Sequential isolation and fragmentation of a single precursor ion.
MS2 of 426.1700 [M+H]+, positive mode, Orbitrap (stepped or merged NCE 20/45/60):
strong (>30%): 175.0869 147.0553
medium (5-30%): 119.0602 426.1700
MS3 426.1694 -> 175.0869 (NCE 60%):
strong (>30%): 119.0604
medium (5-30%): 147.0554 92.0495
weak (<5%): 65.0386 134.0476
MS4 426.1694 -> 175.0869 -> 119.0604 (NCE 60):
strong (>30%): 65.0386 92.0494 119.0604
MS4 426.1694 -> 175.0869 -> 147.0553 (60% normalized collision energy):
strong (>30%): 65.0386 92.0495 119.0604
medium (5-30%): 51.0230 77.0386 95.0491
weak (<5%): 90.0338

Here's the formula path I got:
C22H25ClN5O2+ -(C12H14ClN3O)-> C10H11N2O+ -(C3H4O)-> C7H7N2+
C22H25ClN5O2+ -(C12H14ClN3O)-> C10H11N2O+ -(C2H4)-> C8H7N2O+
Question: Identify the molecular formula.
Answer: C22H24ClN5O2
Question: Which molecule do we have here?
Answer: domperidone
Question: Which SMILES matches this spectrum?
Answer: O=c1[nH]c2ccccc2n1CCCN1CCC(n2c(=O)[nH]c3cc(Cl)ccc32)CC1
